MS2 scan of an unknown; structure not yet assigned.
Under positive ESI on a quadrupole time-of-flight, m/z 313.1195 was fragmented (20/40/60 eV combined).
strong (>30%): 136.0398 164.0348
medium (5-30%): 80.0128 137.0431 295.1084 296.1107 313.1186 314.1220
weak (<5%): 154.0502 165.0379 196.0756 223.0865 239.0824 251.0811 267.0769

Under [M+H]+, neutral M equals 313.1195 - 1.0073 = 312.1122 Da.
How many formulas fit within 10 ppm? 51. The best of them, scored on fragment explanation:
C10H16N8O2S +1.7 ppm, 89%
C17H16N2O4 +3.9 ppm, 89%
C11H17N6O3P +7.2 ppm, 89%
Result: C17H16N2O4 (+3.9 ppm, RDBE 11). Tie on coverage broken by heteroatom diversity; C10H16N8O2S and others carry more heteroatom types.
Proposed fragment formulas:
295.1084 C17H15N2O3+, loss of water (H2O)
267.0769 C15H11N2O3+, loss of C2H6O
239.0824 C14H11N2O2+, loss of C3H6O2 (methyl acetate or propionic acid)
164.0348 C8H6NO3+, loss of C9H11NO
136.0398 C7H6NO2+, loss of C10H11NO2
80.0128 C4H2NO+, loss of C13H15NO3
Structure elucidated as O=C(Nc1cccc2c1OCCC2)c1ccc2c(n1)OCCO2; its formula is C17H16N2O4.
